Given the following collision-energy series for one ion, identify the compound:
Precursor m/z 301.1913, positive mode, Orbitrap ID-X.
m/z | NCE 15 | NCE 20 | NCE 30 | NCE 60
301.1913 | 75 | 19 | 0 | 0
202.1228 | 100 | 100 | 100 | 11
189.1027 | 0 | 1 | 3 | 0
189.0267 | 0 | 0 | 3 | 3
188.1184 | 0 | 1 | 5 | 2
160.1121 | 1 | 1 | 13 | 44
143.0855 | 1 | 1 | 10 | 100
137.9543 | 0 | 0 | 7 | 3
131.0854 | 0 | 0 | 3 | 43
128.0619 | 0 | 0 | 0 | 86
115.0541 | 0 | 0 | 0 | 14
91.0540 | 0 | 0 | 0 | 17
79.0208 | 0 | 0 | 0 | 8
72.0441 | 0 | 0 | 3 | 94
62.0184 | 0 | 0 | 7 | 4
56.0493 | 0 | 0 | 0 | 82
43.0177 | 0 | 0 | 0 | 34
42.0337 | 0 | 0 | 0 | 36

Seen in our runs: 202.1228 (C13H16NO+) tops the low-energy scan, 143.0855 (C11H11+) tops the high-energy scan.
ADDUCT: [M+H]+
FRAGMENTS: 202.1228 C13H16NO+; 160.1121 C11H14N+; 143.0855 C11H11+; 131.0854 C10H11+; 128.0619 C10H8+; 115.0541 C9H7+; 91.0540 C7H7+; 72.0441 C3H6NO+
FORMULA: C18H24N2O2
SMILES: CC(=O)N1CCC(C(=O)NC2CCC2)(c2ccccc2)CC1
